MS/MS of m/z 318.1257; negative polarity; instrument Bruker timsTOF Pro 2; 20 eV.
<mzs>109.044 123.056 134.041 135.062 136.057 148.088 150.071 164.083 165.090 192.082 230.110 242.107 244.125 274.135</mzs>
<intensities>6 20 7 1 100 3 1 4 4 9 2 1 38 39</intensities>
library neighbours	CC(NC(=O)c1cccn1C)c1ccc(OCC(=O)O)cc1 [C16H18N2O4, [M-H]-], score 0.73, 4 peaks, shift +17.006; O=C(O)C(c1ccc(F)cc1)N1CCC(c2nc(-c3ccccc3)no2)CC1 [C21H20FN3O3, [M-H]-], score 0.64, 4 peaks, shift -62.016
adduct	[M-H]-
neutral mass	319.1332
candidate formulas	C16H18FN3O3 (-0.8 ppm), C13H22ClF4NO (+1.2 ppm), C10H20F3N3O5 (-7.9 ppm); 43 CHNOPSFCl formulas within 10 ppm
formula	C16H18FN3O3
fragments	274.135 C15H17FN3O-; 244.125 C14H15FN3-; 164.083 C8H10N3O-; 136.057 C8H7FN-; 134.041 C8H5FN-; 123.056 C6H7N2O-
groups	carboxylic acid; tertiary amine; benzene ring; morpholine; pyrazole; aryl fluoride
smiles	Cn1cc(C2CN(C(C(=O)O)c3ccc(F)cc3)CCO2)cn1
